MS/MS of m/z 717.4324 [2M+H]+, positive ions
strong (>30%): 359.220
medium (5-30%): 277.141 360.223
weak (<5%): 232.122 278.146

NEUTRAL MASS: 358.2117
FORMULA: C18H26N6O2
FRAGMENTS: 359.220 C18H27N6O2+, 277.141 C12H17N6O2+
SMILES: CCc1nn(C)cc1NC(=O)c1cnn(CC(=O)NC2CCCCC2)c1
INSTRUMENT: Bruker timsTOF Pro 2
COLLISION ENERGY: 40 eV
CCS: 280.3
